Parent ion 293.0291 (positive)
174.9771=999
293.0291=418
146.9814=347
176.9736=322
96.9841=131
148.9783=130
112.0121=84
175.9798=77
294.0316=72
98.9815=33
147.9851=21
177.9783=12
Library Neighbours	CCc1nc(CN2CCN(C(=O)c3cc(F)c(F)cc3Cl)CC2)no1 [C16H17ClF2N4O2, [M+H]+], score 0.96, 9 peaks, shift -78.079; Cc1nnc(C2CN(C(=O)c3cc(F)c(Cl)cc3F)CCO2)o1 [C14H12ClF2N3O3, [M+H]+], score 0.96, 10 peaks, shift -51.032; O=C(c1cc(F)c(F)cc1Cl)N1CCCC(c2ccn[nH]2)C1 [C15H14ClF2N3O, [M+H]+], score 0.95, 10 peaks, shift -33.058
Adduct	[M+H]+
Candidate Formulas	C14H7ClF2N2O (+1.1 ppm), C7H14Cl2N2O6 (-3.7 ppm), C15H10F2S2 (+9.0 ppm); 65 CHNOPSFCl formulas within 10 ppm
Formula	C14H7ClF2N2O
Precursor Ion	C14H8ClF2N2O+
Fragments	174.9771 C7H2ClF2O+, 146.9814 C6H2ClF2+, 112.0121 C6H2F2+
Groups	amide, nitrile, benzene ring, aryl fluoride, aryl chloride
Smiles	N#Cc1ccc(NC(=O)c2cc(F)c(F)cc2Cl)cc1
Instrument	Bruker timsTOF Pro 2
Collision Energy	20/40/60 eV combined
Ccs	163.2
